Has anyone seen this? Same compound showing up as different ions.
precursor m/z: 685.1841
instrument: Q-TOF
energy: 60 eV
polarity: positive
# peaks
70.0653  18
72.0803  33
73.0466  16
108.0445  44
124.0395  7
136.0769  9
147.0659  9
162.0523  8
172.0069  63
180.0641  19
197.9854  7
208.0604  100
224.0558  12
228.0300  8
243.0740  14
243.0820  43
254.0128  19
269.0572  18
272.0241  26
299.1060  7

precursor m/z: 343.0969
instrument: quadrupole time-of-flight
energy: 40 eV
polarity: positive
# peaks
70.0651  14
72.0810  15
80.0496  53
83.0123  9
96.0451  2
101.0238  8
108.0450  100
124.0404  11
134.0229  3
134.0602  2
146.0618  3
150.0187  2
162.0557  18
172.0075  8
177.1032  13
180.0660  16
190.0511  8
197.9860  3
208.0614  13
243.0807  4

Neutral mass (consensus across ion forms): 342.0884 from 685.1841 as [2M+H]+; 342.0896 from 343.0969 as [M+H]+
What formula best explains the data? C14H18N2O6S
Main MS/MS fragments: from the [M+H]+ precursor, 180.0660 C9H10NO3+; 162.0557 C9H8NO2+; 108.0450 C6H6NO+; 80.0496 C5H6N+; 72.0810 C4H10N+
Give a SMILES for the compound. CC(C(=O)O)C(=O)Nc1cc(S(=O)(=O)N2CCCC2)ccc1O
Record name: 2-{[2-hydroxy-5-(pyrrolidine-1-sulfonyl)phenyl]carbamoyl}-2-methylacetic acid
